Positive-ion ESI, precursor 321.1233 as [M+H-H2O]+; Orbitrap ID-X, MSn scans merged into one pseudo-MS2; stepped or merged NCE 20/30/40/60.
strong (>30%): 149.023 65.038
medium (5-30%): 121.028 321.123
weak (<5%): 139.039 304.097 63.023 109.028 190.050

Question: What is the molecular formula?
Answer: C19H18N2O4
Question: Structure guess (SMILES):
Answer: C1Oc2ccc(C(=O)NCC(O)c3ccc4c(ccn4C)c3)cc2O1
